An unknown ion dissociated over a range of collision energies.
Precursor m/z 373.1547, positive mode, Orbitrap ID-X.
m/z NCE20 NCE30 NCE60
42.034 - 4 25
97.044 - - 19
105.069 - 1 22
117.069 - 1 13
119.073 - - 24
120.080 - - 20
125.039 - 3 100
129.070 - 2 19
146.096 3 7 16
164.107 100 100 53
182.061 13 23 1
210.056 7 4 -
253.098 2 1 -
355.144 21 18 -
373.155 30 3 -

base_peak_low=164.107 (C10H14NO+); base_peak_high=125.039 (C7H6FO+)
Q: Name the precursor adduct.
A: [M+H]+
Q: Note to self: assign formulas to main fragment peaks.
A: 355.144 C20H20FN2O3+; 182.061 C9H9FNO2+; 164.107 C10H14NO+; 146.096 C10H12N+; 129.070 C10H9+; 125.039 C7H6FO+; 120.080 C8H10N+; 119.073 C8H9N+
Q: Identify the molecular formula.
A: C20H21FN2O4
Q: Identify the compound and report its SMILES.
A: O=C(COc1ccc(F)cc1)NCC(=O)N1CCOC(c2ccccc2)C1
